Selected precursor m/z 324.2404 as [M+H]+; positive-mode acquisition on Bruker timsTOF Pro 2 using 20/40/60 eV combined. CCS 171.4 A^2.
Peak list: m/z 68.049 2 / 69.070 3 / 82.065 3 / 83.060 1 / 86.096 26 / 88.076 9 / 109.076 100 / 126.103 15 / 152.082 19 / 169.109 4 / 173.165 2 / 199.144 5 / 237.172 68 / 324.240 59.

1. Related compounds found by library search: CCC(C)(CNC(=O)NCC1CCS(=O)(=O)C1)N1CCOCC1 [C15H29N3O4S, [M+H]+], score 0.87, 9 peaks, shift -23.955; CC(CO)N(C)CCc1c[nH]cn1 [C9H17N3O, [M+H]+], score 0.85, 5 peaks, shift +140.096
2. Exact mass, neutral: 323.2321
3. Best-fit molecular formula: C16H29N5O2
4. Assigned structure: CCC(C)(CNC(=O)NCCc1cnn(C)c1)N1CCOCC1
